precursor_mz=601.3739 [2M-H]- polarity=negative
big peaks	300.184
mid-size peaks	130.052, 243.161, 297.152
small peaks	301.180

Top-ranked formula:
C16H23N5O
Ion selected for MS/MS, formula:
C32H45N10O2-
What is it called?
2-(4-{[(1H-1,3-benzodiazol-5-yl)methyl]amino}piperidin-1-yl)-N-methylacetamide
Assigned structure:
CNC(=O)CN1CCC(NCc2ccc3[nH]cnc3c2)CC1
Which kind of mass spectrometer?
Bruker timsTOF Pro 2
CE:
60 eV
CCS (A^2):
255.2
